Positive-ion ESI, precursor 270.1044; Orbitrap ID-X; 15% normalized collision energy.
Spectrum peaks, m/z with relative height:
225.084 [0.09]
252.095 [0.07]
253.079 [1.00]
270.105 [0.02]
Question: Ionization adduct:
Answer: [M+H]+
Question: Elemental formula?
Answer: C15H12FN3O
Question: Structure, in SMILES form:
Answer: NC1N=C(c2ccccc2)c2cccc(F)c2NC1=O
